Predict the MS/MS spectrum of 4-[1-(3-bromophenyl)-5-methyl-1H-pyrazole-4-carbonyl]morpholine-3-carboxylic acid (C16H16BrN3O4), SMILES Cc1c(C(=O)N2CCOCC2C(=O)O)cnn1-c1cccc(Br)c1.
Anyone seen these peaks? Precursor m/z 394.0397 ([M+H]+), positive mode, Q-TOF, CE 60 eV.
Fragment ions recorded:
- [262.982,100] (C11H8BrN2O+)
- [184.064,78] (C11H8N2O+)
- [156.069,76] (C10H8N2+)
- [154.950,76] (C6H4Br+)
- [195.976,64]
- [155.061,57] (C10H7N2+)
- [129.058,26]
- [130.066,13]
- [86.061,12] (C4H8NO+)
- [158.083,9] (C10H10N2+)
- [237.003,7] (C10H10BrN2+)
- [183.055,7] (C11H7N2O+)
- [193.961,6]
- [207.978,5]
- [115.042,5]
- [128.050,5]
- [103.042,4]
- [128.063,4]
- [280.993,4]
